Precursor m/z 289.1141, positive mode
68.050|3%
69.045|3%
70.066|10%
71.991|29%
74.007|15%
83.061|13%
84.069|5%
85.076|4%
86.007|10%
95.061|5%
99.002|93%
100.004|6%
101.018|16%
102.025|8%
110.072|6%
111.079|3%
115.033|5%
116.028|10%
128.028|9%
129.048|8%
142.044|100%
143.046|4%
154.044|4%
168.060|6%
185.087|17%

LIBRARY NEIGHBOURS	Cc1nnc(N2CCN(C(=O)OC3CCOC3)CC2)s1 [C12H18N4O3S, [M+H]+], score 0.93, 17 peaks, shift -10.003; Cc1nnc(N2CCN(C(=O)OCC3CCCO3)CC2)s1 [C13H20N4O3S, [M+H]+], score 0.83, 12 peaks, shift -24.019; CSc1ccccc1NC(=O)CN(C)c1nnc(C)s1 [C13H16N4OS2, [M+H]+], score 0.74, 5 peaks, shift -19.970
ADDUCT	[M+H]+
CANDIDATE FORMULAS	C8H16ClF3N6 (-3.1 ppm), C11H17FN4O2S (+4.2 ppm), C18H18ClF (-4.5 ppm), C9H19F2N2O4P (+6.2 ppm); 37 CHNOPSFCl formulas within 10 ppm
FORMULA	C11H17FN4O2S
SMILES	Cc1nnc(N2CCN(C(=O)OCCCF)CC2)s1
INSTRUMENT	Bruker timsTOF Pro 2
COLLISION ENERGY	60 eV
